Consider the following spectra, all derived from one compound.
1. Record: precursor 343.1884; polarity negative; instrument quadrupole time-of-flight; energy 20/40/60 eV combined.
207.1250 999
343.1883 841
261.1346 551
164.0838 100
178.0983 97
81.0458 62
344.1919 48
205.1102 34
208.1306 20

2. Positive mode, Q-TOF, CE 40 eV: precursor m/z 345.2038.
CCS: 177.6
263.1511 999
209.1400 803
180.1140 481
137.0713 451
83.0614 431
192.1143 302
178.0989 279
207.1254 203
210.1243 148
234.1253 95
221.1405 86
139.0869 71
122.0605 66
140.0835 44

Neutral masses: 344.1957 from 343.1884 as [M-H]-; 344.1965 from 345.2038 as [M+H]+.
Question: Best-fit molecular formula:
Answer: C17H24N6O2
Question: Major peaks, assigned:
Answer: from the [M+H]+ precursor, 192.1143 C10H14N3O+; 180.1140 C9H14N3O+; 178.0989 C9H12N3O+; 137.0713 C7H9N2O+; 83.0614 C4H7N2+
Question: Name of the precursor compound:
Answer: 1-{3-[2-(dimethylamino)-6-hydroxypyrimidin-4-yl]pyrrolidin-1-yl}-3-(4-methyl-1H-pyrazol-1-yl)propan-1-one
Question: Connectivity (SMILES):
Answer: Cc1cnn(CCC(=O)N2CCC(c3cc(O)nc(N(C)C)n3)C2)c1
